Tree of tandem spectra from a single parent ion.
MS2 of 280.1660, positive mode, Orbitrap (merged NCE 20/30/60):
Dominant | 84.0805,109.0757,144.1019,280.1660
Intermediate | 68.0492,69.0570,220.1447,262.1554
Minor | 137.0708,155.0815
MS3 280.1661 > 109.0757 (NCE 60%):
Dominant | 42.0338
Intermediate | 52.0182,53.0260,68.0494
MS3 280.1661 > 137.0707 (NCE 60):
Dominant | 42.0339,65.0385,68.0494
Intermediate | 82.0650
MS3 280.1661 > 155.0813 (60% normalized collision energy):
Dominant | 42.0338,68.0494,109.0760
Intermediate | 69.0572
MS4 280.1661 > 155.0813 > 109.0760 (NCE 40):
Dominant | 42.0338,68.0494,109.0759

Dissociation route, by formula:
C14H22N3O3+ -(C8H13NO3)-> C6H9N2+
C14H22N3O3+ -(C7H13NO2)-> C7H9N2O+
Q: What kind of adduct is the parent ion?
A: [M+H]+
Q: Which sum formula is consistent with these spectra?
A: C14H21N3O3
Q: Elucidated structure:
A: Cc1n[nH]c(C)c1CC(=O)N1CCCCC1CC(=O)O
